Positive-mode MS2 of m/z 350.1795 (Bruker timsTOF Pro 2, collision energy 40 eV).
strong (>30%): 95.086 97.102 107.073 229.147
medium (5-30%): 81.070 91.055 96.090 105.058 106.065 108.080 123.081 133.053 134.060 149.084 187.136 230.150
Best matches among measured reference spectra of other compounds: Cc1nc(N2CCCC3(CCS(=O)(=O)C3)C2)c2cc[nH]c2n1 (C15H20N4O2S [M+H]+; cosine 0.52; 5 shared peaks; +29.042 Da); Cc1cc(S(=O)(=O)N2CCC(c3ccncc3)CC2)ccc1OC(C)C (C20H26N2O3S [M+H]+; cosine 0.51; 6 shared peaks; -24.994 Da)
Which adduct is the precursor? [M+H]+
Mass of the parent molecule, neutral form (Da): 349.1712
Best-fit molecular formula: C19H27NO3S
Elemental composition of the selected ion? C19H28NO3S+
Give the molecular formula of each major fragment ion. 229.147 C15H19NO+, 107.073 C7H9N+, 95.086 C7H11+
Which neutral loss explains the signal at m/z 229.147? C4H9O2S
SMILES: CC(C)(C)S(=O)(=O)Cc1cccc(NC(=O)CC2=CCCCC2)c1
